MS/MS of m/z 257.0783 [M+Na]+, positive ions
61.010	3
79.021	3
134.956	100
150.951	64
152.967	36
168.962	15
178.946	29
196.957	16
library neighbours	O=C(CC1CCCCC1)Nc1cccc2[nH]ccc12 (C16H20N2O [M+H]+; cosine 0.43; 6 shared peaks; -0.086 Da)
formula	C13H14O4
instrument	Orbitrap ID-X
collision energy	NCE 30
